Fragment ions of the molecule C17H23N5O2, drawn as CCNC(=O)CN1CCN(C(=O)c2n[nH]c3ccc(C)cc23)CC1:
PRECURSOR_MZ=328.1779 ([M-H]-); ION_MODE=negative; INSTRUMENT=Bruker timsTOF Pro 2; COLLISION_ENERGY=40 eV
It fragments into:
m/z=328.177 | height=22 | label=C17H22N5O2- / m/z=257.140 | height=7 | label=C14H17N4O- / m/z=255.125 | height=9 | label=C14H15N4O- / m/z=243.125 | height=14 | label=C13H15N4O- / m/z=200.084 | height=5 | label=C11H10N3O- / m/z=158.049 | height=2 / m/z=157.077 | height=3 / m/z=131.061 | height=100 | label=C8H7N2- / m/z=130.053 | height=3 | label=C8H6N2- / m/z=130.043 | height=3 | label=C7H4N3-
